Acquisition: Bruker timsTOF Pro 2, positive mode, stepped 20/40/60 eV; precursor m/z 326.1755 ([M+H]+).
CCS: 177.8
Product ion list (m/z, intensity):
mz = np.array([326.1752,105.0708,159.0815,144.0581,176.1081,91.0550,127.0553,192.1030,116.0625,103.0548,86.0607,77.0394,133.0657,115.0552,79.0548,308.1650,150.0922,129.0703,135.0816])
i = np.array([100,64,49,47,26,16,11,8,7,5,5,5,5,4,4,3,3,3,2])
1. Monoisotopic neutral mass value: 325.1678
2. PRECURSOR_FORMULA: C20H24NO3+
3. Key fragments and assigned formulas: 192.1030 C11H14NO2+, 176.1081 C11H14NO+, 159.0815 C11H11O+, 144.0581 C10H8O+, 127.0553 C10H7+, 116.0625 C9H8+, 105.0708 C8H9+, 91.0550 C7H7+
4. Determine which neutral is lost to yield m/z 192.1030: C9H10O
5. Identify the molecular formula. C20H23NO3
6. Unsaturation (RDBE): 10
7. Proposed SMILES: COc1cccc(C2CC(O)CN2C(=O)CCc2ccccc2)c1
